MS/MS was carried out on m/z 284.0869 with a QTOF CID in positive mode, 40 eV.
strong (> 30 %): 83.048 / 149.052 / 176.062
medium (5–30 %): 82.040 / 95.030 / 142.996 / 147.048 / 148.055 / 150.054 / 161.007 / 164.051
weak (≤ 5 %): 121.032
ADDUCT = [M+H]+
NEUTRAL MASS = 283.0791
FORMULA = C12H14FN3O2S
SMILES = CC(C)n1nccc1NS(=O)(=O)c1cccc(F)c1
